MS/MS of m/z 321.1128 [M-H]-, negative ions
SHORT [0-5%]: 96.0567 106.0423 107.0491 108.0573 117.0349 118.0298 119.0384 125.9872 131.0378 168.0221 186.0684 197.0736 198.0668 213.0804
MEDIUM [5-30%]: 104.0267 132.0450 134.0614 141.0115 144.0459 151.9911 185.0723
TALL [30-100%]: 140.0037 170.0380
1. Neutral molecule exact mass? 322.1197
2. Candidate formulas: C15H19ClN4O2 (+1.3 ppm), C21H19FS (+2.9 ppm), C8H21F3N6S2 (-6.3 ppm); 60 CHNOPSFCl formulas within 10 ppm
3. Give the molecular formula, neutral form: C15H19ClN4O2
4. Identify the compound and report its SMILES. CN(Cc1cc(O)ccc1Cl)Cc1nnc2n1CCOCC2
5. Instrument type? Bruker timsTOF Pro 2
6. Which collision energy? 60 eV
7. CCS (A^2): 171.6
